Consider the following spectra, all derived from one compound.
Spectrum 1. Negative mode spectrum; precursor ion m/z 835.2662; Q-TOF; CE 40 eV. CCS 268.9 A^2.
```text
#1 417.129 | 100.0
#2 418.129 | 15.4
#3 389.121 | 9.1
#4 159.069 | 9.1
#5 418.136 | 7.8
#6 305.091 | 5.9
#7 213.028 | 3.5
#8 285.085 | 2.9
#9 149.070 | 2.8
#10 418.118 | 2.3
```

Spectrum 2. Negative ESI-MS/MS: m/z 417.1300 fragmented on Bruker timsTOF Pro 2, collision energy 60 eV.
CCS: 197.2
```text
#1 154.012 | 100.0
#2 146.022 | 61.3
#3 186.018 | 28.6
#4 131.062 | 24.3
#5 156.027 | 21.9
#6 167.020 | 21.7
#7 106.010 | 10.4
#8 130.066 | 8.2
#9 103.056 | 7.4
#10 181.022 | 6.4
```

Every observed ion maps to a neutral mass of 418.1367 from 835.2662 as [2M-H]-, 418.1373 from 417.1300 as [M-H]-.
{"formula": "C19H17F3N6O2", "fragments": "from the [2M-H]- precursor, 417.129 C19H16F3N6O2-", "smiles": "Cc1ccc(-c2nnn(C(C)C(=O)NCC(=O)Nc3ccc(F)c(F)c3F)n2)cc1"}
